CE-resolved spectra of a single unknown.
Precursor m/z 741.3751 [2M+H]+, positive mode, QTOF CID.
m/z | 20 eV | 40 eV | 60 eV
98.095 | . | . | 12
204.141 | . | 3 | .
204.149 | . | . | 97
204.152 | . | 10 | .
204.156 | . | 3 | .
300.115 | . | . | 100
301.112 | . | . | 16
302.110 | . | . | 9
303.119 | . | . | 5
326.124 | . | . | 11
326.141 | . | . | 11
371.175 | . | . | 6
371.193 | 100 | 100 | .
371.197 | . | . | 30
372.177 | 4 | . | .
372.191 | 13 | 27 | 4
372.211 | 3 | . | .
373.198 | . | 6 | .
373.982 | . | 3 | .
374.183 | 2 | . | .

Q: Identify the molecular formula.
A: C20H26N4OS
Q: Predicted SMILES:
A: CCN1CCN(c2ccc(CNC(=O)c3ccc(SC)cc3)cn2)CC1
